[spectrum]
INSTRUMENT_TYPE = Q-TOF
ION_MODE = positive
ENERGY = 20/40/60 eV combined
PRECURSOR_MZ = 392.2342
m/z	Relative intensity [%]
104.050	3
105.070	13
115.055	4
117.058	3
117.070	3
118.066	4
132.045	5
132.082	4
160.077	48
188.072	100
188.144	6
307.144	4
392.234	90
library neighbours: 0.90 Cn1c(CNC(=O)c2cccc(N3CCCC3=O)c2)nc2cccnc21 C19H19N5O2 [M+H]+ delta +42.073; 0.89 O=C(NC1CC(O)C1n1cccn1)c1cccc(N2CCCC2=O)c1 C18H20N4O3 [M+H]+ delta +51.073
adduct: [M+H]+
neutral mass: 391.2260
formula: C24H29N3O2
rdbe: 12
smiles: O=C(NCc1ccccc1CN1CCCCC1)c1cccc(N2CCCC2=O)c1
